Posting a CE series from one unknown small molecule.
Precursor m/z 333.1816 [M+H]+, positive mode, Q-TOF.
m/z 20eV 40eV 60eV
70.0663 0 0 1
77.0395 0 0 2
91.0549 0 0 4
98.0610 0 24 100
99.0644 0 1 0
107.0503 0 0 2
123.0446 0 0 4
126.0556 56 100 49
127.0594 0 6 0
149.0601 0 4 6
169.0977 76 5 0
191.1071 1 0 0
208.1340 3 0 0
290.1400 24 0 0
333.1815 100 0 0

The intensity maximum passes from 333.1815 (C18H25N2O4+) at low energy to 98.0610 (C5H8NO+) at high energy.
Best-fit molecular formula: C18H24N2O4. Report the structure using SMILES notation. CN1CC(C(=O)NCCOc2cccc3c2OC(C)(C)C3)CC1=O. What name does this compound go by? N-{2-[(2,2-dimethyl-2,3-dihydro-1-benzofuran-7-yl)oxy]ethyl}-1-methyl-5-oxopyrrolidine-3-carboxamide.
